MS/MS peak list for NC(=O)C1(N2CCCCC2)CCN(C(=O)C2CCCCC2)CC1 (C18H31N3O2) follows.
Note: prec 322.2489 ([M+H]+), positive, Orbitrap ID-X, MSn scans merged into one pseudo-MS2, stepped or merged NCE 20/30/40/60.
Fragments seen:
53.0385:14[C4H5+] 55.0541:15[C4H7+] 82.0650:62[C5H8N+] 83.0853:36[C6H11+] 84.0807:6[C5H10N+] 98.0598:34[C5H8NO+] 109.0759:18[C6H9N2+] 110.0598:14[C6H8NO+] 122.0963:7[C8H12N+] 127.0864:21[C6H11N2O+] 150.1276:64[C10H16N+] 167.1542:5[C10H19N2+] 192.1383:8[C12H18NO+] 212.1758:15[C11H22N3O+] 277.2277:63[C17H29N2O+] 322.2491:100[C18H32N3O2+]
